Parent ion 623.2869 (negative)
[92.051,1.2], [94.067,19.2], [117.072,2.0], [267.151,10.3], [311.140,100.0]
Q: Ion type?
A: [2M-H]-
Q: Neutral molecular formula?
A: C18H20N2O3
Q: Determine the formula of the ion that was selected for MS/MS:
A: C36H39N4O6-
Q: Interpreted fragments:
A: 311.140 C18H19N2O3-; 267.151 C17H19N2O-; 94.067 C6H8N-
Q: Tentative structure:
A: C(#N)C1(C(=O)N2CC(C(=O)O)C(c3ccccc3)C2)CCCC1
Q: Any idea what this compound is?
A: rac-(3R,4R)-1-(1-cyanocyclopentanecarbonyl)-4-phenylpyrrolidine-3-carboxylic acid
Q: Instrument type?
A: Bruker timsTOF Pro 2
Q: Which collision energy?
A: stepped 20/40/60 eV
Q: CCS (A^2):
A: 248.0
